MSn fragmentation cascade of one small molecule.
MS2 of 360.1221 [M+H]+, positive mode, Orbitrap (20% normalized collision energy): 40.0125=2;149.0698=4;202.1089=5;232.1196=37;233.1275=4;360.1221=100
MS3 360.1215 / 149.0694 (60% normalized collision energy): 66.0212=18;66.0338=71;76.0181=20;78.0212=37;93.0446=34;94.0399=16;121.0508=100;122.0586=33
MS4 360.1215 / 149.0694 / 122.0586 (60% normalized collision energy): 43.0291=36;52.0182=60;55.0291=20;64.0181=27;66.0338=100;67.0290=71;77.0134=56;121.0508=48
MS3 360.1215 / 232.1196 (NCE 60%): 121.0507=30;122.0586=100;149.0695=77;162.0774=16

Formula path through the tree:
C17H19ClN5O2+, minus C11H12ClO2 gives C6H7N5+, minus CHN gives C5H6N4+
C17H19ClN5O2+, minus C6H5ClO gives C11H14N5O+
FORMULA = C17H18ClN5O2
SMILES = Nc1ncnc2c1c(COc1cccc(Cl)c1)nn2C1CCOCC1
